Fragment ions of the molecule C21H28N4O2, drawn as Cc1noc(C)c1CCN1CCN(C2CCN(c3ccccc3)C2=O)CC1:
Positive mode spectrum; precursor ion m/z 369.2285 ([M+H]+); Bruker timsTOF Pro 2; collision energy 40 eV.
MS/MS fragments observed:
<mz>82.066 97.077 106.066 113.108 124.076 203.118 236.176 369.230</mz>
<i>443 109 477 71 999 109 669 96</i>
Ion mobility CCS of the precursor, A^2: 185.4
